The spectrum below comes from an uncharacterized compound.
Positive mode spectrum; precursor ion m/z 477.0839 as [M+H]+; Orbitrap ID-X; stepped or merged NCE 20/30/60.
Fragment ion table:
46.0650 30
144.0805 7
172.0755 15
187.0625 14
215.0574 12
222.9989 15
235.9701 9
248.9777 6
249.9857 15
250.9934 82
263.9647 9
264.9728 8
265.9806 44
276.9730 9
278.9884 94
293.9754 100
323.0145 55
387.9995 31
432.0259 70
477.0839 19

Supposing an [M+H]+ ion, M works out to 477.0839 - 1.0073 = 476.0766 Da.
Elemental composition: C22H25BrN2O3S, -0.6 ppm, RDBE 11.
Product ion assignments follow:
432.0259 C20H19BrNO3S+, loss of dimethylamine or ethylamine (C2H7N)
387.9995 C18H15BrNO2S+, loss of C4H11NO
293.9754 C12H9BrNO3+, loss of C10H17NS
276.9730 C12H8BrNO2+, loss of C10H18NOS
265.9806 C11H9BrNO2+, loss of C11H17NOS
264.9728 C11H8BrNO2+, loss of C11H18NOS
263.9647 C11H7BrNO2+, loss of C11H19NOS
249.9857 C11H9BrNO+, loss of C11H17NO2S
46.0650 C2H8N+, loss of C20H18BrNO3S
The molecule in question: Arbidol (C22H25BrN2O3S), SMILES c1(O)c(Br)cc2c(c1CN(C)C)c(C(=O)OCC)c(CSc1ccccc1)n2C.
Is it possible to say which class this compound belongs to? Indolecarboxylic acids and derivatives
